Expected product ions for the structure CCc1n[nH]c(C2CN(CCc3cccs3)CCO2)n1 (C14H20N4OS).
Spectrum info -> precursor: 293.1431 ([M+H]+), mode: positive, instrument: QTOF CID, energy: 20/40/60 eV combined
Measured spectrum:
(67.0544,5) [C5H7+];(77.0386,15);(111.0266,100) [C6H7S+];(124.0873,25) [C6H10N3+];(125.0420,6) [C7H9S+];(154.0686,8) [C8H12NS+];(167.1289,4) [C8H15N4+];(182.0638,9) [C9H12NOS+];(195.1248,46) [C9H15N4O+];(220.0921,3);(293.1440,85) [C14H21N4OS+]
CCS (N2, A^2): 162.8
